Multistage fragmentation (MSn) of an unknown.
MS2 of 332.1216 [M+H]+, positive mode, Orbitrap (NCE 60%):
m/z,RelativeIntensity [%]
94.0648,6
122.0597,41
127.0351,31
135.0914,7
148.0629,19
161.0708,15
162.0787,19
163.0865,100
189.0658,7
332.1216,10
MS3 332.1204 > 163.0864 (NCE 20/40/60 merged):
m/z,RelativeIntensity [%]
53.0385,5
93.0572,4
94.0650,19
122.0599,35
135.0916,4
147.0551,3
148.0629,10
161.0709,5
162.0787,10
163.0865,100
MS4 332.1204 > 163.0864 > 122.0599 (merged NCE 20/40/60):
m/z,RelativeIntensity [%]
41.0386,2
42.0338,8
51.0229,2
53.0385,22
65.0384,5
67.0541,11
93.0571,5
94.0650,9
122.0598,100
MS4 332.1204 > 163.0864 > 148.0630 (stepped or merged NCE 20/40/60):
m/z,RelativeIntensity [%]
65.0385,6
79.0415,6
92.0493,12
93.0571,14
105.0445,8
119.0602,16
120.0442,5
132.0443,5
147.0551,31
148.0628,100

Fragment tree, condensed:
C17H16F2N3O2+ -(C8H5F2NO)-> C9H11N2O+ -(C2H3N)-> C7H8NO+
C17H16F2N3O2+ -(C8H5F2NO)-> C9H11N2O+ -(CH3)-> C8H8N2O+
Deduce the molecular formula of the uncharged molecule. C17H15F2N3O2. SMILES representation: Cn1ccc2c(cc(C(=O)NCc3cc(F)cc(F)c3)n2C)c1=O. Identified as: N-[(3,5-DIFLUOROPHENYL)METHYL]-1,5-DIMETHYL-4-OXO-1H,4H,5H-PYRROLO[3,2-C]PYRIDINE-2-CARBOXAMIDE.
